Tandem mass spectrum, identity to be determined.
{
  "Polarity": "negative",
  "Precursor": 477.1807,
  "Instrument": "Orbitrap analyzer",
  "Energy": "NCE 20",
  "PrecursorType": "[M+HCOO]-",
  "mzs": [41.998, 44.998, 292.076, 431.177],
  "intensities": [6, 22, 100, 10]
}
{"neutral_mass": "432.1831", "precursor_ion": "C22H29N4O6S-", "neutral_losses": "CH2O2 (formic acid from the adduct) to 431.177", "formula": "C21H28N4O4S", "rdbe": "10", "smiles": "O=C(NC1CCCCCC1)c1nnc(-c2ccc(S(=O)(=O)N3CCCCC3)cc2)o1", "name": "N-CYCLOHEPTYL-5-[4-(PIPERIDINE-1-SULFONYL)PHENYL]-1,3,4-OXADIAZOLE-2-CARBOXAMIDE"}
